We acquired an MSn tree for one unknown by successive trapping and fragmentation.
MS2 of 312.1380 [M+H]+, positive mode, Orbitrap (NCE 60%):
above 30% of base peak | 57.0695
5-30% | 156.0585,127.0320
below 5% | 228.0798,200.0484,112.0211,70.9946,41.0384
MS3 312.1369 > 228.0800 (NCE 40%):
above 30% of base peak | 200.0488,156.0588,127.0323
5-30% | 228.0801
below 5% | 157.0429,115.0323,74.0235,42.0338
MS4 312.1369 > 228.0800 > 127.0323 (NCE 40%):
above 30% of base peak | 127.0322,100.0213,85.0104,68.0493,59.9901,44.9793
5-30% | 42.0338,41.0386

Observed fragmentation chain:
C14H22N3O3S+ -(C5H8O)-> C9H14N3O2S+ -(C4H7NO2)-> C5H7N2S+
{"formula": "C14H21N3O3S", "smiles": "c12sc(NC(=O)C(C)(C)C)nc1CCN(C(=O)OCC)C2"}
